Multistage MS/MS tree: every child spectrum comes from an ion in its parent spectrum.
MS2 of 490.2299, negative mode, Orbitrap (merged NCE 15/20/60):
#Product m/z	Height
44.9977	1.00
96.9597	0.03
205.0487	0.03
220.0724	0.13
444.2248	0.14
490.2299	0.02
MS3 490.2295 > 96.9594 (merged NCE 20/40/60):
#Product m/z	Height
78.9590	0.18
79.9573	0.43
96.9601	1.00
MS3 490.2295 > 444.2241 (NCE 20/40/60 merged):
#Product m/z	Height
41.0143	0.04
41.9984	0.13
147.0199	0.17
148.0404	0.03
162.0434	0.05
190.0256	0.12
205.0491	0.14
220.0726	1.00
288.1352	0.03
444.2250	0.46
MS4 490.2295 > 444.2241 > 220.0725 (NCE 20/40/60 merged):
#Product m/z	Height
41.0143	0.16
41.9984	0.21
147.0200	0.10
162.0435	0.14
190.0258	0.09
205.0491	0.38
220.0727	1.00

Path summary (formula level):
C23H32N5O7- -(CH2O2)-> C22H30N5O5- -(C12H20N2O2)-> C10H10N3O3-
What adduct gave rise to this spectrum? [M+HCOO]-. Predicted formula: C22H31N5O5. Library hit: 1-[3-(3,4-DIMETHOXYPHENYL)-1,2,4-OXADIAZOL-5-YL]-N-[2-(MORPHOLIN-4-YL)ETHYL]PIPERIDINE-4-CARBOXAMIDE. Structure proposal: COc1ccc(-c2noc(N3CCC(C(=O)NCCN4CCOCC4)CC3)n2)cc1OC.
